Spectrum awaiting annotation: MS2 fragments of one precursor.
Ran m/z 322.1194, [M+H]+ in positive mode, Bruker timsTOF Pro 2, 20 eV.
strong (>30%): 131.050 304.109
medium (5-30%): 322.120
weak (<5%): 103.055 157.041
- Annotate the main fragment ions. 304.109 C18H14N3O2+, 157.041 C9H5N2O+, 131.050 C9H7O+
- What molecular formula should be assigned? C18H15N3O3
- DBE: 13
- Suggested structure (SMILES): O=C(O)c1ccc(CCNC(=O)c2ccc3nccnc3c2)cc1
